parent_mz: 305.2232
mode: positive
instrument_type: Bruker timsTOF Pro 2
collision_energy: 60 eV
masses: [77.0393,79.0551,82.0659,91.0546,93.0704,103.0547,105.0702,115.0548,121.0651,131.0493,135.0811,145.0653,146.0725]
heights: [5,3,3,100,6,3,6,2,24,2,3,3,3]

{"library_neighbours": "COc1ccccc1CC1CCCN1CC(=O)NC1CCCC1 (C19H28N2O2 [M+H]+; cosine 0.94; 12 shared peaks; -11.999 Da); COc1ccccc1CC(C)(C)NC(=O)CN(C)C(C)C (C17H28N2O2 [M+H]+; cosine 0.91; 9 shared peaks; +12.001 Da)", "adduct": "[M+H]+", "neutral_mass": "304.2151", "candidate_formulas": "C11H28N8S (+0.5 ppm), C18H28N2O2 (+2.8 ppm), C17H33ClO2 (-3.2 ppm), C13H26F2N6 (-9.1 ppm); 9 CHNOPSFCl formulas within 10 ppm", "formula": "C18H28N2O2", "smiles": "CCC(C)NC(=O)CN1CCCC1Cc1ccccc1OC"}
